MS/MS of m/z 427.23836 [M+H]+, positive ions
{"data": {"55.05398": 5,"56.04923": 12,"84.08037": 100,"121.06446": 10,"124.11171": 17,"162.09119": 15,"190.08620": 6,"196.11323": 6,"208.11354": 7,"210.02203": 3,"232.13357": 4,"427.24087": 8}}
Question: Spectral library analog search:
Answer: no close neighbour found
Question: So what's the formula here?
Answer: C25H31FN2O3
Question: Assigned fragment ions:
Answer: 162.09119 C10H12NO+, 124.11171 C8H14N+, 84.08037 C5H10N+
Question: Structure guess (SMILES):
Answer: COc1cccc(CC(=O)N2CCC(N3CCC(Oc4ccccc4F)CC3)CC2)c1
Question: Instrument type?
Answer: Orbitrap ID-X
Question: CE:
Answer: 45% (normalized)
